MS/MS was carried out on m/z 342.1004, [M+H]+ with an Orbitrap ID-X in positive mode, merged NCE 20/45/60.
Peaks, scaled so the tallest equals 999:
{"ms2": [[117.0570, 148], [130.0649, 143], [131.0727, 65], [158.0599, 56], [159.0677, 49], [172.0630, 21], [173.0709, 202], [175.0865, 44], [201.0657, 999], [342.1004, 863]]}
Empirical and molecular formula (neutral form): C18H16ClN3O2
Output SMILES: O=C(NCc1ccc(Cl)cc1)NCc1ccc(-c2ccoc2)nc1
